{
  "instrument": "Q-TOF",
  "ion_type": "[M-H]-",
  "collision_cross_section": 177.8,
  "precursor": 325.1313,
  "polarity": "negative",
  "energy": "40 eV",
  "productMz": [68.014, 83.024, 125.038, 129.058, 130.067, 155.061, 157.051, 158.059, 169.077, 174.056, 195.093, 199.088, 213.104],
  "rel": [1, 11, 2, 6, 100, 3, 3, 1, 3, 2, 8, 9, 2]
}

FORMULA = C17H18N4O3
SMILES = C1(c2nnc(C)o2)CN(C(=O)c2cc3ccc(C)cc3[nH]2)CCO1
